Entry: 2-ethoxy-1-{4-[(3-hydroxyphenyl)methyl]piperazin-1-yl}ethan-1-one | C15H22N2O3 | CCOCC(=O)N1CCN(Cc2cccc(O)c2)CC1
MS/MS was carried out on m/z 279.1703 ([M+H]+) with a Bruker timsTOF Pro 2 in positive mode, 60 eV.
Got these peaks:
(77.039 100)|(79.055 21)|(81.034 2)|(107.050 87)
